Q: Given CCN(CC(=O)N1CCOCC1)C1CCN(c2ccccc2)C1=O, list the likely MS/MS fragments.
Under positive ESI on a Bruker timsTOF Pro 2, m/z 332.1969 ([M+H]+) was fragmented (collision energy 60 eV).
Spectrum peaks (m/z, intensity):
77.0389 40 C6H5+
84.0810 38 C5H10N+
86.0969 67 C5H12N+
91.0558 5 C7H7+
104.0501 100 C7H6N+
105.0701 7 C8H9+
106.0655 90 C7H8N+
115.0548 14 C9H7+
117.0577 46 C8H7N+
120.0816 17 C8H10N+
130.0651 11 C9H8N+
132.0446 25 C8H6NO+
132.0814 67 C9H10N+
144.0811 5 C10H10N+
160.0764 53 C10H10NO+
189.1399 8 C12H17N2+
